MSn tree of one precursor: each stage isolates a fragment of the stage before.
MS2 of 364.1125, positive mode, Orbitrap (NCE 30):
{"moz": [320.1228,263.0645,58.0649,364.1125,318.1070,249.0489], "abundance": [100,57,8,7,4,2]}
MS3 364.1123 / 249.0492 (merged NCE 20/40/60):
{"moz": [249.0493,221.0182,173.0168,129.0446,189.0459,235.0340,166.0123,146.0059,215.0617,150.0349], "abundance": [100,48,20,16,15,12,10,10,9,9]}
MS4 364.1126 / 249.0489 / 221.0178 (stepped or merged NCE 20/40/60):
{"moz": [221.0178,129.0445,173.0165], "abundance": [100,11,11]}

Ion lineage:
C17H19FN3O3S+, minus C5H9NO2 gives C12H10FN2OS+, minus C2H4 gives C10H6FN2OS+
Q: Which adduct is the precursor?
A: [M+H]+
Q: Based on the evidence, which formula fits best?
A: C17H18FN3O3S
Q: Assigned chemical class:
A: Quinoline carboxylic acids
Q: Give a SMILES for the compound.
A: O=c1c(C(=O)O)cn2c3c(c(N4CCN(C)CC4)c(F)cc13)SCC2
Q: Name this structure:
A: Rufloxacin
